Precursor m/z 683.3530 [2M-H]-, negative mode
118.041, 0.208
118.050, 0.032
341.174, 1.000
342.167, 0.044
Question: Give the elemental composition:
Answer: C17H22N6O2
Question: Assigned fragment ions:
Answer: 341.174 C17H21N6O2-, 118.041 C6H4N3-
Question: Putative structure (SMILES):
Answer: CN1CCC(N2CCC(NC(=O)c3ccc4nc[nH]c4n3)CC2)C1=O
Question: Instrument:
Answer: Bruker timsTOF Pro 2
Question: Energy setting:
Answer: 60 eV
Question: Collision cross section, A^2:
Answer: 251.6
